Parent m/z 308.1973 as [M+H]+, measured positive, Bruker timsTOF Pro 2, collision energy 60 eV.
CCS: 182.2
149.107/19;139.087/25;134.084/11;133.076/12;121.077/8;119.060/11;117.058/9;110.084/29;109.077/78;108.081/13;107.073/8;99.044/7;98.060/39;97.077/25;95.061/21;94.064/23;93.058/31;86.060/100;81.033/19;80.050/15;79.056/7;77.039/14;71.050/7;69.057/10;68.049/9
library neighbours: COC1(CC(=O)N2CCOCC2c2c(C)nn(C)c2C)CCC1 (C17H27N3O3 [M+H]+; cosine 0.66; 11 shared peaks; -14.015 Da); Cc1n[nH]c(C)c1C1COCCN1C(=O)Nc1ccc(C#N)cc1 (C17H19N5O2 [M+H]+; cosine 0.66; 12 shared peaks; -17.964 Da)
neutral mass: 307.1896
formula: C16H25N3O3
precursor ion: C16H26N3O3+
groups: amide; morpholine; pyrazole
smiles: CCOC1CC(C(=O)N2CCOCC2c2c(C)n[nH]c2C)C1
name: 3-(3,5-dimethyl-1H-pyrazol-4-yl)-4-(3-ethoxycyclobutanecarbonyl)morpholine
